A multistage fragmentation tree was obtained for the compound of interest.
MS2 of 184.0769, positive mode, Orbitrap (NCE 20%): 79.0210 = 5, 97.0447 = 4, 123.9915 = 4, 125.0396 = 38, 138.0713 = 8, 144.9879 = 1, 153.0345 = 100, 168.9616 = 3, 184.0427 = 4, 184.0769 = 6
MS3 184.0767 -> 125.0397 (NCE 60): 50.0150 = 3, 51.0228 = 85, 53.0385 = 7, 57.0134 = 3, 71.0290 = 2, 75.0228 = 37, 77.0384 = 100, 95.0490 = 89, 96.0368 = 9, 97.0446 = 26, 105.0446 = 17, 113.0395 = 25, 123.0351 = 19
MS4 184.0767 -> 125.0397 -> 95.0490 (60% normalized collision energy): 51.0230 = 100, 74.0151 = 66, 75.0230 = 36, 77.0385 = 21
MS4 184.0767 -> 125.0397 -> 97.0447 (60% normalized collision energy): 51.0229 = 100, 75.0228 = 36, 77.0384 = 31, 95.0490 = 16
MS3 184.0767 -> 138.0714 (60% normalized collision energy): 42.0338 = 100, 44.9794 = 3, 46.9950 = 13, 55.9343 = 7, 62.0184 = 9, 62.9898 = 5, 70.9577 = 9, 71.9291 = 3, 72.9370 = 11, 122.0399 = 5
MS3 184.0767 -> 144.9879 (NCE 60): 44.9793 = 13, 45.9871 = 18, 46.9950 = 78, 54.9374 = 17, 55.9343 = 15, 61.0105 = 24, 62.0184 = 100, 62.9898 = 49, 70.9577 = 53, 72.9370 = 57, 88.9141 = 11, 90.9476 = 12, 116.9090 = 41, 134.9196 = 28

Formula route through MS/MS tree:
C9H11FNO2+ -(C2H5NO)-> C7H6FO+ -(CO)-> C6H6F+
C9H11FNO2+ -(CH2O2)-> C8H9FN+
ADDUCT: [M+H]+
FORMULA: C9H10FNO2
SMILES: CNC(C(=O)O)c1ccc(F)cc1
NAME: 2-(4-fluorophenyl)-2-(methylamino)acetic acid
